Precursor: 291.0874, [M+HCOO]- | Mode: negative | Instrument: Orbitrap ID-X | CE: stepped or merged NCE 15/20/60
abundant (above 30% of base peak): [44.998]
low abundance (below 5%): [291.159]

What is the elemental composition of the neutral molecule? C14H14O4
Q: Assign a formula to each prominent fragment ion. 44.998 CHO2-
Class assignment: Phenylpropanoids and polyketides / Kavalactones
Can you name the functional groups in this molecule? lactone; alcohol; methoxy; benzene ring
Structure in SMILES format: COC1=CC(=O)OC(C=Cc2ccccc2)C1O
